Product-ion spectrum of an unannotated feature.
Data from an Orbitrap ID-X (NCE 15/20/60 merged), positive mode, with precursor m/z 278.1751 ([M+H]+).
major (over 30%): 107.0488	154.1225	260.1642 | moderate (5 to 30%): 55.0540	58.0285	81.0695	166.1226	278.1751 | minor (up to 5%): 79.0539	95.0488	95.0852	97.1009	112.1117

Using [M+H]+, the arithmetic 278.1751 - 1.0073 gives 277.1678 Da for M.
Q: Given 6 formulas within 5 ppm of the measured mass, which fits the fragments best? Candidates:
C16H23NO3 +0.1 ppm, 100%
C9H23N7OS -2.4 ppm, 63%
C11H24ClN5O +3.2 ppm, 60%
C10H24N5O2P +3.8 ppm, 67%
C13H24FNO4 -4.0 ppm, 60%
Top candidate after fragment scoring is C16H23NO3 at +0.1 ppm with RDBE 6.
Interpreting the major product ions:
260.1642 C16H22NO2+, loss of water (H2O)
166.1226 C10H16NO+, loss of C6H8O2
154.1225 C9H16NO+, loss of C7H8O2
107.0488 C7H7O+, loss of C9H17NO2; hydroxybenzyl
97.1009 C7H13+, loss of C9H11NO3
95.0488 C6H7O+, loss of C10H17NO2
81.0695 C6H9+, loss of C10H15NO3
58.0285 C2H4NO+, loss of C14H20O2
55.0540 C4H7+, loss of C12H17NO3
Substructures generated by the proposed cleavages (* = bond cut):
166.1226 *CN(C)C(=O)CC1(*)CCCCC1
154.1225 *N(C)C(=O)CC1(*)CCCCC1
107.0488 *Cc1ccc(O)cc1
97.1009 *CC1(*)CCCCC1
Annotation: CN(Cc1ccc(O)cc1)C(=O)CC1(O)CCCCC1, C16H23NO3
